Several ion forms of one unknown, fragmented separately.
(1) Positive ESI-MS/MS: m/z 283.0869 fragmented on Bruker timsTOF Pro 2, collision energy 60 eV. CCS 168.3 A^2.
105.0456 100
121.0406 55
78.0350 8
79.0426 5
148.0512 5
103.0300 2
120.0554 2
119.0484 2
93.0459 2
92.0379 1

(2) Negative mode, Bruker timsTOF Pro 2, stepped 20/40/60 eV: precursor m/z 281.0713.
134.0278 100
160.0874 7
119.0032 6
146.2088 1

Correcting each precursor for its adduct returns 282.0796 from 283.0869 as [M+H]+, 282.0786 from 281.0713 as [M-H]-.
{"formula": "C11H14N4O3S", "fragments": "from the [M+H]+ precursor, 148.0512 C7H6N3O+, 79.0426 C5H5N+, 78.0350 C5H4N+", "smiles": "CC(C)(NS(C)(=O)=O)c1nc(-c2ccncc2)no1"}
